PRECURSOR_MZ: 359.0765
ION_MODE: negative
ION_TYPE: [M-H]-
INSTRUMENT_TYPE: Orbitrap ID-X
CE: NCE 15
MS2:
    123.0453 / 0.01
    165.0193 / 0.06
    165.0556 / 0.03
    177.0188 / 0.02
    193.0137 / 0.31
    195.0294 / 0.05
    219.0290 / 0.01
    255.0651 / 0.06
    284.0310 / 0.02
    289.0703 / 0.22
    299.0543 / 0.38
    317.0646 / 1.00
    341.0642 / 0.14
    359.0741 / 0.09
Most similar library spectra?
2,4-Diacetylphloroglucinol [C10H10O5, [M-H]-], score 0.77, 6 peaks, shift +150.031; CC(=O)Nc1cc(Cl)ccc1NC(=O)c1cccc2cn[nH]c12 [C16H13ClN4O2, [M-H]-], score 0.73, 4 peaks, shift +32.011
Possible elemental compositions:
C13H17ClN4O6 (+0.3 ppm), C18H16O8 (-2.1 ppm), C9H15F3N6O4S (+2.8 ppm), C9H18F2N6O3S2 (-3.4 ppm), C12H12ClF3N8 (+3.4 ppm); 67 CHNOPSFCl formulas within 5 ppm
Based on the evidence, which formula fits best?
C18H16O8
Assign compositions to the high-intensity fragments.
341.0642 C18H13O7-; 317.0646 C16H13O7-; 299.0543 C16H11O6-; 289.0703 C15H13O6-; 193.0137 C9H5O5-
Identify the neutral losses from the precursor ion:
H2O (water) to 341.0642; C2H2O (ketene) to 317.0646; C2H4O2 (acetic acid) to 299.0543
Any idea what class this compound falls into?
O-methylated flavonoids
Give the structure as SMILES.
COc1cc(O)c2c(c1)OC(c1ccc(O)c(O)c1)C(OC(C)=O)C2=O
Identified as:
3-O-acetylpadmatin
Reported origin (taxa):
Dittrichia graveolens, Dittrichia viscosa
